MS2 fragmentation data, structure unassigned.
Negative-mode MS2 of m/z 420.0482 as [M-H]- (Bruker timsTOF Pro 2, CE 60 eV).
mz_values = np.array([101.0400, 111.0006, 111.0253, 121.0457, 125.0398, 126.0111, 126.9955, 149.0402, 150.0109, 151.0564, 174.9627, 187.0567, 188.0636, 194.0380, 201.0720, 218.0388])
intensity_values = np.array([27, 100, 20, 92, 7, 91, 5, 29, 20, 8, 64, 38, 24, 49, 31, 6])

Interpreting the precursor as [M-H]- gives M = 420.0482 + 1.0073, i.e. 421.0555 Da.
264 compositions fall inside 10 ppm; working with C20H17ClFNO4S (+0.9 ppm; RDBE 12).
Annotated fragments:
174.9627 C6H4ClO2S-, loss of C14H12FNO2
151.0564 C9H8FO-, loss of C11H8ClNO3S
125.0398 C10H5-, loss of C10H11ClFNO4S
121.0457 C8H6F-, loss of C12H10ClNO4S
111.0006 C6H4Cl-, loss of C14H12FNO4S
101.0400 C8H5-, loss of C12H11ClFNO4S
Substructures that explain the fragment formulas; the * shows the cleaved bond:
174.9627 *S(=O)(=O)c1ccc(Cl)cc1
151.0564 *c1oc2ccc(F)cc2c1C
111.0006 *c1ccc(Cl)cc1
Structure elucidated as c1cc(S(=O)(=O)C2(C(=O)NCc3oc4ccc(F)cc4c3C)CC2)ccc1Cl; its formula is C20H17ClFNO4S.
